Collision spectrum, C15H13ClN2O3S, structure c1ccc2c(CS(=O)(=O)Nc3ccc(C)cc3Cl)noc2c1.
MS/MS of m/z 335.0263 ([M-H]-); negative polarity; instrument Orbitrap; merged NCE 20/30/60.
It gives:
strong (>30%): 118.0292 [C7H4NO-] 139.0187 140.0265 [C7H7ClN-] 271.0633 335.0254 [C15H12ClN2O3S-]
medium (5-30%): 130.0291 [C8H4NO-] 259.0633 287.0583
